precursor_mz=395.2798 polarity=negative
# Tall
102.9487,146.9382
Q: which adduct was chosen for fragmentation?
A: [M-H]-
Q: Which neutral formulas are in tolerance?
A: C18H41ClN4O3 (+0.9 ppm), C23H40O5 (-1.3 ppm), C24H41FOS (+2.2 ppm), C16H37FN6O4 (+2.6 ppm), C16H40N6O3S (-3.0 ppm); 14 CHNOPSFCl formulas within 5 ppm
Q: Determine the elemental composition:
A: C23H40O5
Q: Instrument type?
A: Orbitrap ID-X
Q: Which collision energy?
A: NCE 45%
